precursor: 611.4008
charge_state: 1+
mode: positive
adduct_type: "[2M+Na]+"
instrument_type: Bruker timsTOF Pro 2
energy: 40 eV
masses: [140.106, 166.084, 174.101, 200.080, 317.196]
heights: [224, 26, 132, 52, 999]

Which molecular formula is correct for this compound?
C15H26N4O2
Give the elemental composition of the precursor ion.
C30H52N8NaO4+
Label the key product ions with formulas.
200.080 C9H11N3NaO+; 174.101 C8H13N3Na+; 140.106 C6H15NNaO+
Which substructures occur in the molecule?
alcohol, urea, pyridine
SMILES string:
C(C)(C)(C)C(CO)NC(=O)Nc1ccc(C)nc1N(C)C
